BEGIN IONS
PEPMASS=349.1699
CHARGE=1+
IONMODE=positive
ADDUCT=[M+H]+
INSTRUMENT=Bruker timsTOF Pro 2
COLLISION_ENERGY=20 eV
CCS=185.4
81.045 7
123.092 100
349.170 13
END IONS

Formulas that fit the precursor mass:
C17H24N4O2S (+1.8 ppm), C16H28O6S (+5.6 ppm), C16H29Cl2F3 (+8.0 ppm), C21H26ClFO (-8.6 ppm), C22H24N2S (-9.8 ppm); 58 CHNOPSFCl formulas within 10 ppm
Formula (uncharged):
C17H24N4O2S
Identify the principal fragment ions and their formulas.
123.092 C7H11N2+, 81.045 C4H5N2+
Number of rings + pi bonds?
8
Compound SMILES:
N(C1CC1)S(=O)(=O)c1cccc(NCc2nccn2C(C)C)c1C
What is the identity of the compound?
N-cyclopropyl-2-methyl-3-({[1-(propan-2-yl)-1H-imidazol-2-yl]methyl}amino)benzene-1-sulfonamide
